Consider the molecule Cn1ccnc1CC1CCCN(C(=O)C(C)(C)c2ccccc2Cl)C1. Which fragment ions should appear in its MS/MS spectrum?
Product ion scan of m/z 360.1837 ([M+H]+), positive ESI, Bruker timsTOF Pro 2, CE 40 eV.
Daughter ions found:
strong (>30%): 125.0161 [C7H6Cl+] 153.0472 [C9H10Cl+] 180.1505 [C10H18N3+] 360.1853 [C20H27ClN3O+]
weak (<5%): 163.1236 [C10H15N2+]
